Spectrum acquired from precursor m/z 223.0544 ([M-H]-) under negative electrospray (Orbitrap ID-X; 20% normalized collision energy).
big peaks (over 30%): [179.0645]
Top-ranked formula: C10H12N2O2S
Structure, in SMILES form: c1(C(=O)O)cc2c(C(C)C)nn(C)c2s1
